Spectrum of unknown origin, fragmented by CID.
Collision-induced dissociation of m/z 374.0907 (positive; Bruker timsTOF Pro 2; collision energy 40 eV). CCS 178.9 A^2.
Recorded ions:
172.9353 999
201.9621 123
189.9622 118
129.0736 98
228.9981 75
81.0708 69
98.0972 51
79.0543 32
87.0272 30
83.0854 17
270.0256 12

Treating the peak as [M+H]+ leaves a neutral of 374.0907 - 1.0073 = 373.0834 Da.
The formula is C15H24BrN3OS (+2.9 ppm, RDBE 5).
MS2 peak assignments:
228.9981 C8H10BrN2O+, loss of C7H15NS
201.9621 C5H5BrN3O+, loss of C10H20S
189.9622 C4H5BrN3O+, loss of C11H20S
172.9353 C4H2BrN2O+, loss of C11H23NS
129.0736 C7H13S+, loss of C8H12BrN3O
98.0972 C6H12N+, loss of C9H13BrN2OS
87.0272 C4H7S+, loss of C11H18BrN3O
81.0708 C6H9+, loss of C9H16BrN3OS
79.0543 C6H7+, loss of C9H18BrN3OS
The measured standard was 4-bromo-1-tert-butyl-N-(2-{1-[(methylsulfanyl)methyl]cyclopropyl}ethyl)-1H-pyrazole-3-carboxamide (C15H24BrN3OS), SMILES CC(C)(C)n1cc(Br)c(C(=O)NCCC2(CSC)CC2)n1.
